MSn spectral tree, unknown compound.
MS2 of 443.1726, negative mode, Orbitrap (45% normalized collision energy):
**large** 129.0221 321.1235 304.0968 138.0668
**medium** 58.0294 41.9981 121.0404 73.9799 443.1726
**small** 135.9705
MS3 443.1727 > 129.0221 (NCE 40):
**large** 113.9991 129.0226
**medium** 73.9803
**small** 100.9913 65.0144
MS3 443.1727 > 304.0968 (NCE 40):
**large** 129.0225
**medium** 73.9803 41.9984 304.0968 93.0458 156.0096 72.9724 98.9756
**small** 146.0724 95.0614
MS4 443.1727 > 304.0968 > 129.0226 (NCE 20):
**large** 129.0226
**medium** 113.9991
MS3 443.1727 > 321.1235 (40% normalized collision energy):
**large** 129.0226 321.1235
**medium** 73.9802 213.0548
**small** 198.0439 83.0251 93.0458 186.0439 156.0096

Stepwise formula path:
C20H24ClN8O2- -(C15H18N6O2)-> C5H6ClN2-
C20H24ClN8O2- -(C6H9N3O)-> C14H15ClN5O- -(C9H9N3O)-> C5H6ClN2-
C20H24ClN8O2- -(C6H6N2O)-> C14H18ClN6O-
Q: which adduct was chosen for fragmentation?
[M-H]-
Formula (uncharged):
C20H25ClN8O2
Proposed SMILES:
CCc1n[nH]c(C(=O)N2CC(NC(=O)CCc3cn[nH]c3)C(c3cnn(C)c3)C2)c1Cl
